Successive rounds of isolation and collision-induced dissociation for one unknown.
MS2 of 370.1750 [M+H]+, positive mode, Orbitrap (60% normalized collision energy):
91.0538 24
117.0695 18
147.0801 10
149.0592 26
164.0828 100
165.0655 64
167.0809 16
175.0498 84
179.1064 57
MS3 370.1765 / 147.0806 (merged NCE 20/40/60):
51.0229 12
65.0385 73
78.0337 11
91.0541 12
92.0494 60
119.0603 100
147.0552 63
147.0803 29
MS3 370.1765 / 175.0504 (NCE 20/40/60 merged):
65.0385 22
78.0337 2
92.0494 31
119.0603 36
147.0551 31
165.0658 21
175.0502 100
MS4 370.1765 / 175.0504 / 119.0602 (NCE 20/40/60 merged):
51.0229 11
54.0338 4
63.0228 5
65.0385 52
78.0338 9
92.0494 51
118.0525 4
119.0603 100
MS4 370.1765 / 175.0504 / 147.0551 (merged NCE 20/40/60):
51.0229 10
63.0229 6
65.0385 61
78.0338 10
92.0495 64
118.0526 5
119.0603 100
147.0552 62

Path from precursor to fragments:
C20H24N3O4+, minus C10H13N3O3 gives C10H11O+
C20H24N3O4+, minus C11H17NO2 gives C9H7N2O2+, minus C2O2 gives C7H7N2+
C20H24N3O4+, minus C11H17NO2 gives C9H7N2O2+, minus CO gives C8H7N2O+
Top-ranked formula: C20H23N3O4
Which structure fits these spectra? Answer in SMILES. COc1cc(C)c(C(C)NC(=O)c2ccc3[nH]c(=O)n(C)c3c2)cc1OC
